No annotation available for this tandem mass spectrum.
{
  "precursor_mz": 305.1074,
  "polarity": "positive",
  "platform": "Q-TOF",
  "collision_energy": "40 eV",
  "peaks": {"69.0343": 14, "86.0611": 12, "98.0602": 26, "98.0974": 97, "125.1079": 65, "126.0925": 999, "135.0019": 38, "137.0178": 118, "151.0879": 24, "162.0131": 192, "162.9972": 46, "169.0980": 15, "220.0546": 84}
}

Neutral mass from [M+H]+: 305.1074 - 1.0073 = 304.1001 Da.
We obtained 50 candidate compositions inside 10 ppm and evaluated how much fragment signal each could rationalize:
C14H16N4O2S +2.4 ppm, 100%
C13H18ClFN2O3 +3.7 ppm, 100%
C12H18FN2O4P +4.3 ppm, 100%
Result: C14H16N4O2S (+2.4 ppm, RDBE 9). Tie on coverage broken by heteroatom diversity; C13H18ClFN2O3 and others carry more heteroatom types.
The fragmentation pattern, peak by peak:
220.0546 C10H10N3OS+, loss of C4H7NO
162.0131 C7H4N3S+, loss of C7H13NO2
137.0178 C6H5N2S+, loss of C8H12N2O2
126.0925 C7H12NO+, loss of C7H5N3OS
98.0974 C6H12N+, loss of C8H5N3O2S
These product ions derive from c12cccnc1sc(C(=O)NC(C)CN1CCCC1=O)n2, molecular formula C14H16N4O2S.
